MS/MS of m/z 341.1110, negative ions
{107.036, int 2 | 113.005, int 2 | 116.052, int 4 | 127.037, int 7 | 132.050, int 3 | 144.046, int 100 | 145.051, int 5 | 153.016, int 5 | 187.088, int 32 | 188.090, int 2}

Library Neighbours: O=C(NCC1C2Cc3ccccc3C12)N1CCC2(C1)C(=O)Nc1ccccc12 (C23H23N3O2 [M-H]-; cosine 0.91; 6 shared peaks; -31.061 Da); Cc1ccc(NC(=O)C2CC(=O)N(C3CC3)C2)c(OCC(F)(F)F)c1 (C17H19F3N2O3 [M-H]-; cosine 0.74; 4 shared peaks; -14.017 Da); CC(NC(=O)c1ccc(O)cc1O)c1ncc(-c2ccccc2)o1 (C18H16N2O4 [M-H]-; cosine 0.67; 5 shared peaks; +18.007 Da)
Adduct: [M-H]-
Neutral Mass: 342.1180
Candidate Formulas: C11H18ClF3N6O (0.0 ppm), C10H18F3N6O2P (+0.5 ppm), C19H16F2N2O2 (+0.9 ppm), C8H20Cl2N10O (-4.6 ppm); 78 CHNOPSFCl formulas within 10 ppm
Formula: C19H16F2N2O2
Groups: amide; lactam; benzene ring; pyrrolidine; aryl fluoride
Smiles: O=C(Cc1cc(F)ccc1F)N1CCC2(C1)C(=O)Nc1ccccc12
Instrument: Bruker timsTOF Pro 2
Collision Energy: 60 eV
Ccs: 180.3
